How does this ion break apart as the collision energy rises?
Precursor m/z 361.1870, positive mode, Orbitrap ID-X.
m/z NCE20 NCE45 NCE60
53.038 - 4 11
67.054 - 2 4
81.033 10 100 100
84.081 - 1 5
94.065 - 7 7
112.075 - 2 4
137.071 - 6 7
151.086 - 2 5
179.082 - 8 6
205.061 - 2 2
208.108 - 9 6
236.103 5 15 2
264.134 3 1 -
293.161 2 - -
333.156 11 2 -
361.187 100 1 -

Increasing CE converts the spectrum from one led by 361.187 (C18H25N4O4+) to one led by 81.033 (C5H5O+).
Adduct	[M+H]+
Fragments	333.156 C16H21N4O4+; 236.103 C11H14N3O3+; 81.033 C5H5O+; 53.038 C4H5+
Formula	C18H24N4O4
Smiles	CCn1c(N2CCCC(C(=O)NCc3ccco3)C2)cc(=O)n(C)c1=O
Name	1-(3-ETHYL-1-METHYL-2,6-DIOXO-1,2,3,6-TETRAHYDROPYRIMIDIN-4-YL)-N-[(FURAN-2-YL)METHYL]PIPERIDINE-3-CARBOXAMIDE
